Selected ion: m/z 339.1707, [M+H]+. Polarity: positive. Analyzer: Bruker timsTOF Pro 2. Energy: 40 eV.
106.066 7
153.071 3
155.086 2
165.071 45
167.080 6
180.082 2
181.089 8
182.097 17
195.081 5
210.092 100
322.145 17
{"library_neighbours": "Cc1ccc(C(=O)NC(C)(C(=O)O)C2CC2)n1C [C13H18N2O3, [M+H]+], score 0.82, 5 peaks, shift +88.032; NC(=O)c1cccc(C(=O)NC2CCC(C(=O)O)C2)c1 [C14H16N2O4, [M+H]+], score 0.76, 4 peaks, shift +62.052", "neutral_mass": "338.1630", "candidate_formulas": "C20H22N2O3 (+1.1 ppm), C10H23ClF4N6 (+7.5 ppm), C12H23FN4O6 (+9.6 ppm); 45 CHNOPSFCl formulas within 10 ppm", "formula": "C20H22N2O3", "smiles": "NCc1ccc(-c2cccc(C(=O)NC3CCC(C(=O)O)C3)c2)cc1"}
